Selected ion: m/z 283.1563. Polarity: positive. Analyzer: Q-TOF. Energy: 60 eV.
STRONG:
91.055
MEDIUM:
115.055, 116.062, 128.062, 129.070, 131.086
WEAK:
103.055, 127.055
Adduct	[M+H]+
Formula	C16H18N4O
Rdbe	10
Name	1-{1-[1-(2-methylphenyl)cyclopropanecarbonyl]azetidin-3-yl}-1H-1,2,4-triazole
Smiles	Cc1ccccc1C1(C(=O)N2CC(n3cncn3)C2)CC1
